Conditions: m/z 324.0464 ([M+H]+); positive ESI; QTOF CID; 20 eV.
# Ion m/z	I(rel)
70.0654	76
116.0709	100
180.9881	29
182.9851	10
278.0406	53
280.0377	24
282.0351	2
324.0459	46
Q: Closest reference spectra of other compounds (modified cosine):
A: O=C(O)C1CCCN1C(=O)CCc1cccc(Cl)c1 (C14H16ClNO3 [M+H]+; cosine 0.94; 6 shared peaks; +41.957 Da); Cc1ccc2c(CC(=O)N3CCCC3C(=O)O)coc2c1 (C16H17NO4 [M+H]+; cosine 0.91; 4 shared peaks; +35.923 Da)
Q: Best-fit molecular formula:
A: C15H14ClNO3S
Q: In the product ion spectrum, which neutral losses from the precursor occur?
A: CH2O2 (formic acid (or H2O + CO)) to 278.0406
Q: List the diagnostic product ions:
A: 70.0654 = pyrrolinium (proline/pyrrolidine immonium)
Q: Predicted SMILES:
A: O=C(O)C1CCCN1C(=O)Cc1csc2ccc(Cl)cc12
